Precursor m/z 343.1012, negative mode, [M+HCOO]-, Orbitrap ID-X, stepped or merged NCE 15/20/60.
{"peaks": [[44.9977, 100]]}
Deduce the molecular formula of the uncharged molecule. C13H13F3N4O. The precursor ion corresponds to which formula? C14H14F3N4O3-. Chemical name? N-({1-[3-(trifluoromethyl)phenyl]-1H-1,2,3-triazol-4-yl}methyl)propanamide. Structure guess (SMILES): CCC(=O)NCc1cn(-c2cccc(C(F)(F)F)c2)nn1.
